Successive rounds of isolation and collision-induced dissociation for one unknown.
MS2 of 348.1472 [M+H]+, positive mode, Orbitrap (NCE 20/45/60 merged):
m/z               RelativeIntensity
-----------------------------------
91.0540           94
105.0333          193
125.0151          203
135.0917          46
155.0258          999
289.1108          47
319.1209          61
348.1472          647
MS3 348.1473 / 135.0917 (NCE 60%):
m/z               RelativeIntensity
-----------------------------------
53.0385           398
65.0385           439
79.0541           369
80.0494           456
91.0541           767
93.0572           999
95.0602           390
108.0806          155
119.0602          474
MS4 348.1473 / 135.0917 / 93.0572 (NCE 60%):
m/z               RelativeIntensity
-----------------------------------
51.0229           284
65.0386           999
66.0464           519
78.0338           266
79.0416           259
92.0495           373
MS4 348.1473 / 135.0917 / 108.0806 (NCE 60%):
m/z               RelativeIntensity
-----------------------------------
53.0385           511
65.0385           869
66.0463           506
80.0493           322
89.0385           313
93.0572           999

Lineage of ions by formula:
C18H23ClN3O2+, minus C10H12ClNO2 gives C8H11N2+, minus C2H4N gives C6H7N+
C18H23ClN3O2+, minus C10H12ClNO2 gives C8H11N2+, minus CHN gives C7H10N+
Formula: C18H22ClN3O2
Smiles: c1cc(Cn2cnc3c2CCNC32CCOCC2)c(Cl)c(OC)c1
